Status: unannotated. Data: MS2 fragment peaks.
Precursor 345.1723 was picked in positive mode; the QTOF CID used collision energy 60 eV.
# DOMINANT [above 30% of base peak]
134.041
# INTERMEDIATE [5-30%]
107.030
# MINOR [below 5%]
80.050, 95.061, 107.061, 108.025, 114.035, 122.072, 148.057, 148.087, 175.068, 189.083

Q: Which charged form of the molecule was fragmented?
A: [M+H]+
Q: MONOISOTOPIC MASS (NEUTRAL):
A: 344.1649
Q: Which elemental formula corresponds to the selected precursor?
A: C18H22FN4O2+
Q: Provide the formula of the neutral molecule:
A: C18H21FN4O2
Q: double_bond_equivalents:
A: 10
Q: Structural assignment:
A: COCCn1cc(C2OCCC2NCc2ccc(F)c(C#N)c2)cn1
